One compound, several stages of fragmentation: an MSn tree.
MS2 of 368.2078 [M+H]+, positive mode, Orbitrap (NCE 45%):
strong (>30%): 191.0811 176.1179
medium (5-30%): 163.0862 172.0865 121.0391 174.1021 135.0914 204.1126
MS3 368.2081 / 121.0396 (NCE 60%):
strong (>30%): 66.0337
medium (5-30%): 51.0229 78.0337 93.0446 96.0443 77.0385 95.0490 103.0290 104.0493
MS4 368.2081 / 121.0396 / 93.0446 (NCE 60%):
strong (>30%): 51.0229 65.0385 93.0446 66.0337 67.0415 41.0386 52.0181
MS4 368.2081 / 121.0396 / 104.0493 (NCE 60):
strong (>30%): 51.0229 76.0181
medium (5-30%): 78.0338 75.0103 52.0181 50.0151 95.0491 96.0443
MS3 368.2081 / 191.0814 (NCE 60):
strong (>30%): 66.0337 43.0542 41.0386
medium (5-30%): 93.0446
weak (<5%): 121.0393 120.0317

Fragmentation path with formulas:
C20H26N5O2+, minus C14H21N3O gives C6H5N2O+, minus CO gives C5H5N2+
C20H26N5O2+, minus C10H15N3 gives C10H11N2O2+
{"formula": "C20H25N5O2", "smiles": "CC(C)C(=O)Nc1cc(C(=O)Nc2cccnc2N2CCCCC2)ccn1"}
